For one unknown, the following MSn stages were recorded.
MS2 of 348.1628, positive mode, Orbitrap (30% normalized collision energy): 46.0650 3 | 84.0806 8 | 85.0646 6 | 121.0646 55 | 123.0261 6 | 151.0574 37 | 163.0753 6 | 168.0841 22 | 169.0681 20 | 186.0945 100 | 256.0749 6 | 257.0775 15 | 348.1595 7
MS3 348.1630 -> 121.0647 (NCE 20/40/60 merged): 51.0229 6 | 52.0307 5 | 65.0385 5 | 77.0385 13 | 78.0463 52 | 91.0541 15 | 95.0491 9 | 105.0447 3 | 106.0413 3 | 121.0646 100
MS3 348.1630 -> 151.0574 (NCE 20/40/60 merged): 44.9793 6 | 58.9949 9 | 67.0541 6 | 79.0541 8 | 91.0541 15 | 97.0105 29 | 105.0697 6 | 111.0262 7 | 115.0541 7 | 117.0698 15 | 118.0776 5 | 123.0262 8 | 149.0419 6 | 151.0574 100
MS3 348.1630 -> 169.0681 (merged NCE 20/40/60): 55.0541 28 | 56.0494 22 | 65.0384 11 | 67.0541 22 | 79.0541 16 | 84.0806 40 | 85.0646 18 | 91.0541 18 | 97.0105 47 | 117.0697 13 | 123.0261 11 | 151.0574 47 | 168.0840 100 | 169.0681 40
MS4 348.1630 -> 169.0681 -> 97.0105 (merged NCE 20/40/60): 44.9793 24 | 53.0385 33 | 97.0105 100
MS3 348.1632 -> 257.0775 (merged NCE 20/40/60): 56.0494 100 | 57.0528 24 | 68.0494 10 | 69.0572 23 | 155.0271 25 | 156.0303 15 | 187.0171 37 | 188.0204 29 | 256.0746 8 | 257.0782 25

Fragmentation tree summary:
C19H26NO3S+ -(C11H17NO2S)-> C8H9O+
C19H26NO3S+ -(C10H15NO3)-> C9H11S+
C19H26NO3S+ -(C10H13NO2)-> C9H13OS+ -(C4H8O)-> C5H5S+
1. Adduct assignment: [M+H]+
2. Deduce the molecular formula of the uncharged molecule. C19H25NO3S
3. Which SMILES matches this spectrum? COc1ccc(CCC(=O)NCCC(CCO)c2cccs2)cc1
